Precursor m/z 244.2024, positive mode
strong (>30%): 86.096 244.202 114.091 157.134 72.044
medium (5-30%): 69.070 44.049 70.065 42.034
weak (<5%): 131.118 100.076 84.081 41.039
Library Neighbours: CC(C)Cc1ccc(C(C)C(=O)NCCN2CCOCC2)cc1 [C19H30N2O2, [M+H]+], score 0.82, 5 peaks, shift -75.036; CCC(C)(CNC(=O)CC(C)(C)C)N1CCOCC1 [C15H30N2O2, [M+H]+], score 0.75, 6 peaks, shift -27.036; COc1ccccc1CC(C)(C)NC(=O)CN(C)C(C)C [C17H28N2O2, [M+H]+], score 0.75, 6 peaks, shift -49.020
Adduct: [M+H]+
Formula: C12H25N3O2
Fragments: 157.134 C8H17N2O+, 114.091 C6H12NO+, 86.096 C5H12N+
Diagnostic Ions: 100.076 = methylene-morpholinium; 86.096 = leucine/isoleucine immonium
Smiles: CCC(C)C(N)C(=O)NCCN1CCOCC1
Instrument: Orbitrap ID-X, MSn scans merged into one pseudo-MS2
Collision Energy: NCE 20/30/40/45/60 merged
